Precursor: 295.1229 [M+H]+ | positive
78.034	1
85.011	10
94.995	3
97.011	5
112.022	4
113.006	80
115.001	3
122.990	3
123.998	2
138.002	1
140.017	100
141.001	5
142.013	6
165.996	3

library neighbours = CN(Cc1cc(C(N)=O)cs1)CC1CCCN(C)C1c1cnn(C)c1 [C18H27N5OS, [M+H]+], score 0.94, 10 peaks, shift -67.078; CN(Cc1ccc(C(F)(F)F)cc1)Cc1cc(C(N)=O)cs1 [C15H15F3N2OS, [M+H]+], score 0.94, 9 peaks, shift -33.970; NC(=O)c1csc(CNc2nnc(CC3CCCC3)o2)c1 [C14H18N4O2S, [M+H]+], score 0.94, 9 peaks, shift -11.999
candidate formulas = C13H18N4O2S (+2.0 ppm), C11H20FN2O4P (+3.9 ppm), C16H20FO2P (-9.8 ppm); 31 CHNOPSFCl formulas within 10 ppm
formula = C13H18N4O2S
smiles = CC(C)(C)Cc1nnc(NCc2cc(C(N)=O)cs2)o1
instrument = Bruker timsTOF Pro 2
collision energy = 40 eV
ccs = 173.5
